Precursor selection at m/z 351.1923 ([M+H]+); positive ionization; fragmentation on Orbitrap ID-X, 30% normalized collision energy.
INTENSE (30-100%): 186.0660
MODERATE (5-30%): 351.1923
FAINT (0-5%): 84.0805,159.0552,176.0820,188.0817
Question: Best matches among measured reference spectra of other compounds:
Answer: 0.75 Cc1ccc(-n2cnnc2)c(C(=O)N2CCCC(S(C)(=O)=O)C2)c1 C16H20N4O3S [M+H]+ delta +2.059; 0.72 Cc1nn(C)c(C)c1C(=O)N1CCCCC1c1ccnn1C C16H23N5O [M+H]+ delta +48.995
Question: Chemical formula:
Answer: C19H22N6O
Question: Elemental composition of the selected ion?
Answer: C19H23N6O+
Question: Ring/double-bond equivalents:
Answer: 12
Question: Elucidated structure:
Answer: Cn1cc(-c2ncccc2C(=O)N2CCC(c3ccnn3C)CC2)cn1
